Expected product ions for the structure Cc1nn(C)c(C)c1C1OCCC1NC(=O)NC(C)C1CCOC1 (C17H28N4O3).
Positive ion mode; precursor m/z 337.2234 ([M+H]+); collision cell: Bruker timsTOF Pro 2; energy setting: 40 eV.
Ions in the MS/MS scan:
big peaks (above 30% of base peak): [222.125; 196.145; 178.135; 166.135; 161.109; 123.093; 111.093; 109.077; 86.061]
mid-size peaks (5-30%): [227.140; 179.124; 163.111; 155.083; 151.117; 151.088; 149.108; 137.108; 135.093; 129.067; 99.081]
CCS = 173.6
